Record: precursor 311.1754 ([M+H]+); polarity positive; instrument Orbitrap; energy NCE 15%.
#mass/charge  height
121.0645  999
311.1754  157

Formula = C19H22N2O2
Precursor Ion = C19H23N2O2+
Diagnostic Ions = 121.0645 = methoxybenzyl
Smiles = COc1ccc(CN2CC3CC(C2)c2cccc(=O)n2C3)cc1
